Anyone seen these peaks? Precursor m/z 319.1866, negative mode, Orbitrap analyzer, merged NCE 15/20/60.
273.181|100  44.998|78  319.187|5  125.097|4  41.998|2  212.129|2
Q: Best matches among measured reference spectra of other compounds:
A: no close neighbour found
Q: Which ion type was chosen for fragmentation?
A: [M+HCOO]-
Q: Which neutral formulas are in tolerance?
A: C14H27FN2S (+1.8 ppm), C13H26N2O4 (-3.1 ppm)
Q: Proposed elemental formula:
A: C13H26N2O4
Q: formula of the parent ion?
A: C14H27N2O6-
Q: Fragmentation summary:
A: 273.181 C13H25N2O4-, 125.097 C8H13O-
Q: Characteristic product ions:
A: 41.998 = cyanate
Q: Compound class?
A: Organonitrogen compounds / Amines
Q: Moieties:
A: amide; alcohol; long alkyl chain
Q: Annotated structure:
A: O=C(CCCCCCCC(=O)NCCO)NCCO
Q: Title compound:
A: Adelmidrol
